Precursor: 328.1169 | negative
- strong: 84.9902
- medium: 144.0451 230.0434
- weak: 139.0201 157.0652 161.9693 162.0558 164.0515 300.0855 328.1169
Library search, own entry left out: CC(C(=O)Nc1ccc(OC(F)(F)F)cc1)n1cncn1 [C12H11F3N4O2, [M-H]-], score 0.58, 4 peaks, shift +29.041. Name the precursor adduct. [M-H]-. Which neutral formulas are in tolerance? C16H18F3NO3 (+0.9 ppm), C8H21Cl2N9O (-1.3 ppm), C12H28NO3PS2 (-2.0 ppm), C13H20ClN5O3 (-3.9 ppm), C10H23N3O7S (-4.5 ppm); 27 CHNOPSFCl formulas within 5 ppm. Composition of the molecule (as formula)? C16H18F3NO3. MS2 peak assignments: 230.0434 C10H7F3NO2-, 162.0558 C9H8NO2-, 144.0451 C9H6NO-, 84.9902 CF3O-. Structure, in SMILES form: O=C(NC1CCC12CCOCC2)c1cccc(OC(F)(F)F)c1. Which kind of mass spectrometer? Orbitrap ID-X. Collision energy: 45% (normalized).
